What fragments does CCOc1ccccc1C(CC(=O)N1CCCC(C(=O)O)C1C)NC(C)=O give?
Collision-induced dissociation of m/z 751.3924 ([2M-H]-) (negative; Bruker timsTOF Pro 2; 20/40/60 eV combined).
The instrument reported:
abundant (> 30 %)	375.192 [C20H27N2O5-]
less abundant (5–30 %)	142.087 [C7H12NO2-]	331.202 [C19H27N2O3-]
low abundance (≤ 5 %)	140.108 [C8H14NO-]	244.134 [C15H18NO2-]	272.165 [C17H22NO2-]	303.172 [C17H23N2O3-]
Ion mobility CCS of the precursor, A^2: 276.1
